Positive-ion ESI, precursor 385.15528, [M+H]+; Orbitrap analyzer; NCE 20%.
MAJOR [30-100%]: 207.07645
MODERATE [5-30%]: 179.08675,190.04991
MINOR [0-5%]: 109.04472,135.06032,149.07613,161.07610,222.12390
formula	C21H21FN2O4
fragments	207.07645 C10H11N2O3+, 190.04991 C10H8NO3+, 179.08675 C11H12FO+
groups	amide; lactam; benzene ring; aryl fluoride
smiles	CC1Oc2c(cccc2C(=O)NC2(c3ccc(F)cc3)CCOCC2)NC1=O
